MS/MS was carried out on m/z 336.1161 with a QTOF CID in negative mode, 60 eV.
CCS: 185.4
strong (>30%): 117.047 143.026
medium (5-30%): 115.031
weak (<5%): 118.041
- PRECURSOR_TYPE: [M-H]-
- Possible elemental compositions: C16H17F2N3O3 (-1.3 ppm), C19H16FN3O2 (+2.1 ppm), C11H20FN5O4S (+4.1 ppm), C17H15F4N3 (+9.4 ppm); 62 CHNOPSFCl formulas within 10 ppm
- Identify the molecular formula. C19H16FN3O2
- Groups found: amide, nitrile, benzene ring, pyrrolidine, aryl fluoride
- Translate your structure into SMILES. N#Cc1cccc(NC(=O)C(=O)N2CCC(c3cccc(F)c3)C2)c1
